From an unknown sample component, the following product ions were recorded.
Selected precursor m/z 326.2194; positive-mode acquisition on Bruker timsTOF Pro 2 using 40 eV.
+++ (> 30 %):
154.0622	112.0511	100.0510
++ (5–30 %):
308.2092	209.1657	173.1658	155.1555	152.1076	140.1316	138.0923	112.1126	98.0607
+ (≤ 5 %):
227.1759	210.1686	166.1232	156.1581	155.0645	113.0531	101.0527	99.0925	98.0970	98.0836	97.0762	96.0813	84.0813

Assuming [M+H]+, what neutral mass results? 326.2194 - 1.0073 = 325.2121 Da.
14 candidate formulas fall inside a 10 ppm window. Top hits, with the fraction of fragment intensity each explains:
C15H27N5O3 +2.3 ppm, 96%
C9H28N9O2P +5.4 ppm, 60%
C10H25F2N9O -8.9 ppm, 56%
C13H26F3N5O +9.8 ppm, 67%
Scoring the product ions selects C15H27N5O3 (mass error +2.3 ppm, RDBE 5).
Reading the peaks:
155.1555 C9H19N2+, loss of C6H9N3O3
154.0622 C6H8N3O2+, loss of C9H20N2O
138.0923 C8H12NO+, loss of C7H16N4O2
112.0511 C4H6N3O+, loss of C11H22N2O2
100.0510 C3H6N3O+, loss of C12H22N2O2
Substructures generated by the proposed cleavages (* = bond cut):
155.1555 *N1CCN(CC(*)(C)C)CC1C
154.0622 *C(=O)CCn1ncn(C)c1=O
112.0511 *Cn1ncn(C)c1=O
100.0510 *n1ncn(C)c1=O
ID: CC1CN(CC(C)(C)O)CCN1C(=O)CCn1ncn(C)c1=O  FORMULA: C15H27N5O3
